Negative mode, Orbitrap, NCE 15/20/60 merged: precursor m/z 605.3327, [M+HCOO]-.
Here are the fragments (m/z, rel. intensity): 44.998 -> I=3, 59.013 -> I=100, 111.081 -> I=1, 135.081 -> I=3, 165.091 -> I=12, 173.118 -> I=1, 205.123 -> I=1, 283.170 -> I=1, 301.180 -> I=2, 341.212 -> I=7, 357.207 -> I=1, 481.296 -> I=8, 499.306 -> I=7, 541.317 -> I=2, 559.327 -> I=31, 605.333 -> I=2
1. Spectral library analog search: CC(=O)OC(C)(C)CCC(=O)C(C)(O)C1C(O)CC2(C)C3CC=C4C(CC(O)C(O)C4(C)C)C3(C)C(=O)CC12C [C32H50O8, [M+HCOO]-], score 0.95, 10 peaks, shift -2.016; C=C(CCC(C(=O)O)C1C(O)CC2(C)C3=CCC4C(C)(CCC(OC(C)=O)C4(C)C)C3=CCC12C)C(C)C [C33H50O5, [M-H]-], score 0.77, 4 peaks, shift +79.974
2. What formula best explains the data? C32H48O8
3. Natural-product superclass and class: Terpenoids; Triterpenoids
4. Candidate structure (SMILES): CC(=O)OC(C)(C)CCC(=O)C(C)(O)C1C(O)CC2(C)C3CC=C4C(CC(O)C(=O)C4(C)C)C3(C)C(=O)CC12C
5. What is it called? Dihydrocucurbitacin b
6. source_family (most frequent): Cucurbitaceae
